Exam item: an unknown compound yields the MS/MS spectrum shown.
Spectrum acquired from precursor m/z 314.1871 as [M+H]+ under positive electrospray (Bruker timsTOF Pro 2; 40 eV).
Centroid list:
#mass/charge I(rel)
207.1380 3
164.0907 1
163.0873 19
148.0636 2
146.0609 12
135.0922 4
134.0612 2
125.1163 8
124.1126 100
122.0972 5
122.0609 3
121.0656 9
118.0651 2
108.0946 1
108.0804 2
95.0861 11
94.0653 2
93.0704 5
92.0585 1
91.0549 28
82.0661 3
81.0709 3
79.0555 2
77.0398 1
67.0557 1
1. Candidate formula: C18H23N3O2
2. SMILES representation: Cc1ccccc1OCc1noc(C23CCCCC2NCC3)n1
